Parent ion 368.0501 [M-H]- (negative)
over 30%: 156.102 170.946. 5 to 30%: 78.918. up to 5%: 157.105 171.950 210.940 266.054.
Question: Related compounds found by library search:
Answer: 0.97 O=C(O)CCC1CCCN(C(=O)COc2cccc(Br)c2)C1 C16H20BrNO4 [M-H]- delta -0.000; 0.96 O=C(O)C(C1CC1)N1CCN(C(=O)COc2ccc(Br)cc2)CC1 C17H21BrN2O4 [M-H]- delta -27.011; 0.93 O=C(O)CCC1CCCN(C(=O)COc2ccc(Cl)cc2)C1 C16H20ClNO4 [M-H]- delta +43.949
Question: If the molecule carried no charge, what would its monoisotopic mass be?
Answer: 369.0576
Question: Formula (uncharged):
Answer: C16H20BrNO4
Question: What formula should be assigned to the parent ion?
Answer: C16H19BrNO4-
Question: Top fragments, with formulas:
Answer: 210.940 C8H4BrO2-, 170.946 C6H4BrO-, 156.102 C8H14NO2-, 78.918 Br-
Question: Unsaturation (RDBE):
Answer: 7
Question: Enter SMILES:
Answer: O=C(O)CCC1CCCN(C(=O)COc2ccc(Br)cc2)C1
Question: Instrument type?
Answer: Bruker timsTOF Pro 2
Question: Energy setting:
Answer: 40 eV
Question: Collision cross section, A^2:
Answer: 190.6
